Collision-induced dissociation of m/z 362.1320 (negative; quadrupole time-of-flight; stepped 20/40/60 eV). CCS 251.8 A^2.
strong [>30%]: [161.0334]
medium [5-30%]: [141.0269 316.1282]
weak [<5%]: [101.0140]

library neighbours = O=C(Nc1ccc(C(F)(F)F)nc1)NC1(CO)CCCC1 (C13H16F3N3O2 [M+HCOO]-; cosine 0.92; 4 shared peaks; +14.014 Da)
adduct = [M+HCOO]-
neutral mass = 317.1351
candidate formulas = C17H17F2N3O (-0.5 ppm), C12H23N5OS2 (-1.9 ppm), C14H18F3N3O2 (-4.1 ppm), C10H20N7O3P (-8.6 ppm), C11H20ClN7O2 (-9.2 ppm); 42 CHNOPSFCl formulas within 10 ppm
formula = C14H18F3N3O2
smiles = O=C(NCC1CCCCC1O)Nc1ccc(C(F)(F)F)nc1
